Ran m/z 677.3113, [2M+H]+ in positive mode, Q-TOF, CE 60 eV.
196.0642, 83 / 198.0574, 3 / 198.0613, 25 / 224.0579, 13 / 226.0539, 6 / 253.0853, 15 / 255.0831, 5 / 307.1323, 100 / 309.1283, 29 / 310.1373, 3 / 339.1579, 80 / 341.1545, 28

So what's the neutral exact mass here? 338.1510
Neutral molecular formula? C16H23ClN4O2
Annotate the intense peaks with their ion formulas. 339.1579 C16H24ClN4O2+; 307.1323 C15H20ClN4O+; 253.0853 C11H14ClN4O+; 224.0579 C10H11ClN3O+; 196.0642 C9H11ClN3+
SMILES: COC1CCN(C(=O)c2nc(N3CCCCC3)ncc2Cl)CC1
Compound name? 5-chloro-4-(4-methoxypiperidine-1-carbonyl)-2-(piperidin-1-yl)pyrimidine
